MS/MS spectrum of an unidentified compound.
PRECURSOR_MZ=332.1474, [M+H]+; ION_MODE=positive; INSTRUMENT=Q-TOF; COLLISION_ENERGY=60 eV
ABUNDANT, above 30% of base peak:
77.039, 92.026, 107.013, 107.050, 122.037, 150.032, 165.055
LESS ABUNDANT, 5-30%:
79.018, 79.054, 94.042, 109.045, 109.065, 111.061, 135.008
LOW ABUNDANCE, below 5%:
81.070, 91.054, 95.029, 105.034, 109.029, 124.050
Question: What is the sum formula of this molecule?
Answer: C16H20F3NO3
Question: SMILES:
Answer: COc1ccc(OC)c(C(=O)NC2CCCCC2C(F)(F)F)c1
